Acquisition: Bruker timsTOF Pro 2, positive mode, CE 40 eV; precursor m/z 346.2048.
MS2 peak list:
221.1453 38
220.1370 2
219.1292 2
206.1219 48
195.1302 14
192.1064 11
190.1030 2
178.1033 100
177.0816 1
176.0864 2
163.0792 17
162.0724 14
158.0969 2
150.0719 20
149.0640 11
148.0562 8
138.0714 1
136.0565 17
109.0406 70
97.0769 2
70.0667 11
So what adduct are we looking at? [M+H]+
Formula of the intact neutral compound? C18H24FN5O
What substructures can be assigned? amide, tertiary amine, aniline nitrogen, benzene ring, piperazine, pyrazole, aryl fluoride
Deduced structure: N1(c2ccc(F)cc2C(C)NC(=O)c2cn[nH]c2C)CCN(C)CC1
